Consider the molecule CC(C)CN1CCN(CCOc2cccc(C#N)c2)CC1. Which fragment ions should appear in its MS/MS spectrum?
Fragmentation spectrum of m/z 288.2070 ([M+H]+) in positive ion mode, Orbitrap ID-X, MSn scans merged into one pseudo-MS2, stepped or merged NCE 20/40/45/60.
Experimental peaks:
[42.034, 3]
[44.049, 8]
[56.049, 8]
[57.070, 10]
[70.065, 10]
[84.068, 2]
[84.081, 4]
[85.076, 6]
[86.084, 3]
[99.092, 12]
[100.112, 9]
[112.112, 3]
[113.107, 3]
[118.065, 2]
[146.060, 2]
[189.102, 11]
[201.102, 3]
[232.145, 14]
[288.207, 100]
